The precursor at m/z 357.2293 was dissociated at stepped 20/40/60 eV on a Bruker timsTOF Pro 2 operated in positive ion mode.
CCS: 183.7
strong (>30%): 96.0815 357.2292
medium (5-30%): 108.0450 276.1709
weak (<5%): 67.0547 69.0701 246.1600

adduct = [M+H]+
neutral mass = 356.2212
precursor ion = C20H29N4O2+
formula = C20H28N4O2
smiles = Cn1cccc1C(=O)NCC1CC2(CC2)CN1C(=O)CN1CC2CC2C1
